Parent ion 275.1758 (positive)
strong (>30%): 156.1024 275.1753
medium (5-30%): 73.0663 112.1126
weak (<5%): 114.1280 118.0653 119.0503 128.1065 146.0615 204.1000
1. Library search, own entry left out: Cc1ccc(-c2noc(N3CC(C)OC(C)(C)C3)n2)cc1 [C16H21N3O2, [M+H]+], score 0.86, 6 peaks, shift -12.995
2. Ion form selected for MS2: [M+H-CH3OH]+
3. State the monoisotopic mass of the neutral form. 306.1943
4. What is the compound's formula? C17H26N2O3
5. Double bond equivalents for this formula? 6
6. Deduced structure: CC1(C)CN(C(=O)NCc2ccccc2COC)CC(C)O1
7. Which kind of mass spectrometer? Bruker timsTOF Pro 2
8. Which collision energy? 20 eV
